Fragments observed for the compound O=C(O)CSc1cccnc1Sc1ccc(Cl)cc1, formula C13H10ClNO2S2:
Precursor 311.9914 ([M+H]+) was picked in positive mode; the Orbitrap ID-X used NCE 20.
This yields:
311.9911 (100, C13H11ClNO2S2+), 265.9857 (7, C12H9ClNS2+), 217.9939 (15), 199.9833 (5, C7H6NO2S2+), 153.9777 (8, C6H4NS2+)
